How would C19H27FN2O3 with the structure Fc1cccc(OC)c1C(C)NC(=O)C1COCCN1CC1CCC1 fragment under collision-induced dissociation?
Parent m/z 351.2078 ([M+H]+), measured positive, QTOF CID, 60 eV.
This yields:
69.070:8.3 <C5H9+>; 77.039:28.0; 86.061:100.0 <C4H8NO+>; 97.045:2.6 <C6H6F+>; 101.039:3.1 <C8H5+>; 102.047:3.9 <C8H6+>; 103.055:83.1 <C8H7+>; 109.045:6.8 <C7H6F+>
118.042:3.5; 121.045:3.6 <C8H6F+>; 123.061:9.2 <C8H8F+>; 133.065:6.2 <C9H9O+>; 137.040:4.1 <C8H6FO+>; 138.048:28.5 <C8H7FO+>; 153.071:35.2 <C9H10FO+>; 154.123:34.4 <C9H16NO+>
